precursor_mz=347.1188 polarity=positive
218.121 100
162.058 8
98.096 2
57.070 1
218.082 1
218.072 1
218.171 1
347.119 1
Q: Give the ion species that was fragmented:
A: [M+H]+
Q: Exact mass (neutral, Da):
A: 346.1118
Q: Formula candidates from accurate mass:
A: C14H25Cl2FO4 (+0.4 ppm), C15H23ClN2O3S (-0.8 ppm), C13H25ClFO5P (+0.9 ppm); 45 CHNOPSFCl formulas within 5 ppm
Q: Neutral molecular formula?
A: C15H23ClN2O3S
Q: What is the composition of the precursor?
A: C15H24ClN2O3S+
Q: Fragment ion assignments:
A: 218.121 C10H20NO2S+, 162.058 C6H12NO2S+
Q: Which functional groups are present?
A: sulfonamide, pyridine, piperidine, aryl chloride
Q: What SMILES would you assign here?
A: CC(C)CS(=O)(=O)N1CCC(COc2ccncc2Cl)CC1
Q: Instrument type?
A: Orbitrap ID-X
Q: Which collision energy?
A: NCE 15%
